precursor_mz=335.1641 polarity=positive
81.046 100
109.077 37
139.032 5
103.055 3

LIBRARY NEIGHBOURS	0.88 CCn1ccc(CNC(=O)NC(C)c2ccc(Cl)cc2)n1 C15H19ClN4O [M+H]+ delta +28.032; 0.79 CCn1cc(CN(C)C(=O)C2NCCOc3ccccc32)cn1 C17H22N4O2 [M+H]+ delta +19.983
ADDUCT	[M+H]+
NEUTRAL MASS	334.1560
FORMULA	C17H23ClN4O
FRAGMENTS	139.032 C8H8Cl+; 109.077 C6H9N2+; 103.055 C8H7+; 81.046 C4H5N2+
SMILES	CCn1nccc1CN(C)CC(=O)NCCc1ccc(Cl)cc1
NAME	N-[2-(4-chlorophenyl)ethyl]-2-{[(1-ethyl-1H-pyrazol-5-yl)methyl](methyl)amino}acetamide
INSTRUMENT	Bruker timsTOF Pro 2
COLLISION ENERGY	60 eV
CCS	178.0
